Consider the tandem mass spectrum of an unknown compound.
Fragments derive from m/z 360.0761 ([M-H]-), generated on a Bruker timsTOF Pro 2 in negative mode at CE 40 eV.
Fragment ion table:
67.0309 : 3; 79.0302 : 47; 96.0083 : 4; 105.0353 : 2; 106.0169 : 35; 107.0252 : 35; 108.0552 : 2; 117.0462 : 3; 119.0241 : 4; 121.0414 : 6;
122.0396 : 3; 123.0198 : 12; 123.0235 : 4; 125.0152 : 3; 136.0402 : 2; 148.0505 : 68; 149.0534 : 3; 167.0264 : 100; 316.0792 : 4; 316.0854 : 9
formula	C17H16ClN3O4
smiles	CC1C(c2cccc(Cl)c2)OCCN1C(=O)c1cnc(C(=O)O)cn1
